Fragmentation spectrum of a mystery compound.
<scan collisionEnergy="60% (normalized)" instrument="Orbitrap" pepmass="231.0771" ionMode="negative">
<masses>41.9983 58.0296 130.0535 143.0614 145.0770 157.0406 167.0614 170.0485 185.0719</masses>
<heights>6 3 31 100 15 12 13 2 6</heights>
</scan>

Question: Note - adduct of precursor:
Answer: [M-H]-
Question: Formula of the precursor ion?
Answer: C12H11N2O3-
Question: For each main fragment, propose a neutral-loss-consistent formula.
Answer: 185.0719 C11H9N2O-; 167.0614 C11H7N2-; 157.0406 C9H5N2O-; 145.0770 C9H9N2-; 143.0614 C9H7N2-; 130.0535 C8H6N2-; 41.9983 CNO-
Question: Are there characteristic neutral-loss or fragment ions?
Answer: 41.9983 = cyanate
Question: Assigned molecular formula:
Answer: C12H12N2O3
Question: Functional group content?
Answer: carboxylic acid; amide; benzene ring; indole
Question: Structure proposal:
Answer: OC(=O)Cn1ccc2c(NC(C)=O)cccc21
